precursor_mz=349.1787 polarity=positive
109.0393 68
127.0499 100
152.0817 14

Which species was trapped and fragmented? [M+H]+
Exact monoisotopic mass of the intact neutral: 348.1710
Formula: C16H21FN6O2
Candidate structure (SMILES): O=C(c1cn(C)cn1)N1CCN(c2nc(C(C)C)c(F)c(=O)[nH]2)CC1
Instrument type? Orbitrap ID-X
Which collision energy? NCE 45
